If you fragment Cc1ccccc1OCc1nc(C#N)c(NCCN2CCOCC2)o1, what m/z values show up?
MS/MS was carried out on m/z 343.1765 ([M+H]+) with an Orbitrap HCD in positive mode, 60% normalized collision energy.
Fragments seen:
high: 100.0753 [C5H10NO+]; 114.0910 [C6H12NO+]
mid: 70.0648 [C4H8N+]; 86.0596 [C4H8NO+]; 87.0675; 91.0538 [C7H7+]; 121.0644 [C8H9O+]; 157.0970
